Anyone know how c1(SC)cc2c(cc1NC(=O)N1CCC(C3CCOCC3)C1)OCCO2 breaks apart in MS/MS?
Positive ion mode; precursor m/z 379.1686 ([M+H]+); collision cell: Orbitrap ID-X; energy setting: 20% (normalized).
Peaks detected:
strong (>30%): 156.1381 [C9H18NO+] 182.1174 [C10H16NO2+]
medium (5-30%): 224.0376 [C10H10NO3S+] 379.1680 [C19H27N2O4S+]
